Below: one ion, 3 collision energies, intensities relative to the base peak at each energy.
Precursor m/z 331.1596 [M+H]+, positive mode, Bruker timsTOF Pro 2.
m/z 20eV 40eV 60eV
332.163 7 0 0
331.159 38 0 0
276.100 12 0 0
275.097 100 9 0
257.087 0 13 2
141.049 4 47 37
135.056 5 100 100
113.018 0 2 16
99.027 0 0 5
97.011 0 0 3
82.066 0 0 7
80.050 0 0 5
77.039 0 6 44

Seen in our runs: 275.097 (C13H15N4OS+) tops the low-energy scan, 135.056 (C7H7N2O+) tops the high-energy scan.
Identify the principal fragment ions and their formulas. 275.097 C13H15N4OS+; 257.087 C13H13N4S+; 141.049 C6H9N2S+; 135.056 C7H7N2O+; 113.018 C4H5N2S+
Neutral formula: C17H22N4OS
Report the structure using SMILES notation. C1CC1c1cc(C(=O)Nc2nc(C3CC3)cs2)nn1C(C)(C)C
